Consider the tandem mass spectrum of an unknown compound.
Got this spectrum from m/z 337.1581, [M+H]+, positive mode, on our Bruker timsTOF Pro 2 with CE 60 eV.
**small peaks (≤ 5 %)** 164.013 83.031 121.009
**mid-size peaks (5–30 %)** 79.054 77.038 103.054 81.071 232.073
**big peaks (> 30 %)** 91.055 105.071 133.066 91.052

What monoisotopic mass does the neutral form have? 336.1508. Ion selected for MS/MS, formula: C17H25N2O3S+. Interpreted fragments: 133.066 C9H9O+; 105.071 C8H9+; 103.054 C8H7+; 91.055 C7H7+; 77.038 C6H5+. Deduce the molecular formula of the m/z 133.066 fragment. C9H9O+. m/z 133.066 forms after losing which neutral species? C8H16N2O2S. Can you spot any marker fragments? 77.038 = phenyl. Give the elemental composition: C17H24N2O3S. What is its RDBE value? 7. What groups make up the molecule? amide, sulfonamide, benzene ring, piperidine. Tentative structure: Cc1ccc(C(=O)NC2CCN(S(=O)(=O)C3CC3)CC2)cc1C.
